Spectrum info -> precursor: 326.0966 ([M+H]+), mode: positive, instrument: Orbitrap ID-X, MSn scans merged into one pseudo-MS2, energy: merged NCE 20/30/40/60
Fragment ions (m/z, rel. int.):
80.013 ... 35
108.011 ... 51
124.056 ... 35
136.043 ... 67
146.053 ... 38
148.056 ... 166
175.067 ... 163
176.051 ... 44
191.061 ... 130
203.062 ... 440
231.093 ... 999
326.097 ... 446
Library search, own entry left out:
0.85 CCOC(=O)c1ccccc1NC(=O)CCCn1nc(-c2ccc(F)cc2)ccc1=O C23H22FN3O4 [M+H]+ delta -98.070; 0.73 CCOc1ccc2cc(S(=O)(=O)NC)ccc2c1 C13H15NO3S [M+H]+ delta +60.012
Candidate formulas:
C10H15N9S2 (+0.4 ppm), C14H16FN3O3S (-1.0 ppm), C17H12F5N (+1.0 ppm), C17H15N3O2S (+2.5 ppm), C9H19F4N3OS2 (-3.8 ppm); 33 CHNOPSFCl formulas within 5 ppm
Chemical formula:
C14H16FN3O3S
Give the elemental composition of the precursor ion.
C14H17FN3O3S+
Main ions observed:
231.093 C13H12FN2O+; 203.062 C11H8FN2O+; 175.067 C10H8FN2+
Precursor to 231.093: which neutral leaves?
CH5NO2S
Output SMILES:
CS(=O)(=O)NCCCn1nc(-c2ccc(F)cc2)ccc1=O
